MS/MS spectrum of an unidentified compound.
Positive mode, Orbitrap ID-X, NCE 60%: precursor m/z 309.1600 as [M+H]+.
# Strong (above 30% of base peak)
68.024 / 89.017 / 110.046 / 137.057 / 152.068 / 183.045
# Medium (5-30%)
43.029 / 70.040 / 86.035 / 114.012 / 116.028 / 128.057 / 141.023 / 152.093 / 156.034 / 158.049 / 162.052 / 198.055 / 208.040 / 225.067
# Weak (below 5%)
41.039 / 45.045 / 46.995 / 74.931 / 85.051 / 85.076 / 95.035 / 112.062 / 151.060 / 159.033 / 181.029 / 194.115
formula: C12H20N8S
groups: thioether
smiles: CSc1ncn(-c2nc(NC(C)C)nc(NC(C)C)n2)n1
name: 6-[3-(METHYLSULFANYL)-1H-1,2,4-TRIAZOL-1-YL]-N2,N4-BIS(PROPAN-2-YL)-1,3,5-TRIAZINE-2,4-DIAMINE
